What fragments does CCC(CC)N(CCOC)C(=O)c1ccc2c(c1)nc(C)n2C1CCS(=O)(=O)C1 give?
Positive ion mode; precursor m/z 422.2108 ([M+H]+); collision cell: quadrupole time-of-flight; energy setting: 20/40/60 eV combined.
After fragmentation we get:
131.0610	6	C8H7N2+
159.0569	30	C9H7N2O+
185.0724	13	C11H9N2O+
234.1250	5	C12H16N3O2+
260.1403	3	C14H18N3O2+
277.0655	53
304.2030	2	C17H26N3O2+
330.2183	2	C19H28N3O2+
352.1335	3	C16H22N3O4S+
422.2130	100	C21H32N3O4S+
